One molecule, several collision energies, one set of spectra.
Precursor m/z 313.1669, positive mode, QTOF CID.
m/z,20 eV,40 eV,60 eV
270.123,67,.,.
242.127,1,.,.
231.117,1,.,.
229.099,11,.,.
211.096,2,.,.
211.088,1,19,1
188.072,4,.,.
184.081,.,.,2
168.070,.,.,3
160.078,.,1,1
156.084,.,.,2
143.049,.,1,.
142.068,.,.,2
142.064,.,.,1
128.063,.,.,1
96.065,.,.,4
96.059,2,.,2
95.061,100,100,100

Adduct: [M+H]+
Formula: C17H20N4O2
Smiles: c1cccc2c1C(=O)N(C)CC2C(=O)N(C)Cc1cnn(C)c1
